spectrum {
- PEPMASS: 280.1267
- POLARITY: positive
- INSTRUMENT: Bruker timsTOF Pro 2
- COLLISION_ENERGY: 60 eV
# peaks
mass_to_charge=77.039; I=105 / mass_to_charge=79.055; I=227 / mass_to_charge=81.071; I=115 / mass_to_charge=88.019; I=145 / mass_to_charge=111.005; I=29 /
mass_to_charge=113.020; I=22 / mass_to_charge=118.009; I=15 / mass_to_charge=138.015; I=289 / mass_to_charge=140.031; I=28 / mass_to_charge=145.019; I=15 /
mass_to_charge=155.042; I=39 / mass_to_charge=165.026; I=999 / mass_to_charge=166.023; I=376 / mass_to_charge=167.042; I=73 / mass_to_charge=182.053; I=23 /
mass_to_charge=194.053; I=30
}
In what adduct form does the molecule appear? [M+H]+
State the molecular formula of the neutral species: C14H15F2N3O
Canonical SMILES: c1(NCC2CCC(O)C2)cnc2cc(F)c(F)cc2n1
